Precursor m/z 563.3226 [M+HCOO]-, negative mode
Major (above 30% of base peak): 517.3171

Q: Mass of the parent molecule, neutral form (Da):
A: 518.3244
Q: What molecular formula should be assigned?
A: C30H46O7
Q: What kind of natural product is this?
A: Terpenoids / Triterpenoids
Q: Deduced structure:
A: CC(CC(=O)CC(C)C1CC(O)C2(C)C3=C(C(=O)CC12C)C1(C)CCC(O)C(C)(C)C1CC3O)C(=O)O
Q: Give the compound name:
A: Ganoderic Acid C2
Q: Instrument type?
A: Orbitrap ID-X
Q: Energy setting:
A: NCE 15
